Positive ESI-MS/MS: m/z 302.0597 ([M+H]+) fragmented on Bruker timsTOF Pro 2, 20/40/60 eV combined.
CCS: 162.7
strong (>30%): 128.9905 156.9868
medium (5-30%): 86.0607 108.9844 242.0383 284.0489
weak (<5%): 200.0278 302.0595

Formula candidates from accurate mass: C13H13ClFNO4 (+2.4 ppm), C12H13FNO5P (+2.9 ppm), C9H11F4N3O2S (+5.4 ppm), C16H12ClNO3 (+6.2 ppm), C10H13ClN5O2P (+9.6 ppm); 54 CHNOPSFCl formulas within 10 ppm. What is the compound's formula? C13H13ClFNO4. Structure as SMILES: O=C(O)CC1COCCN1C(=O)c1ccc(F)c(Cl)c1.
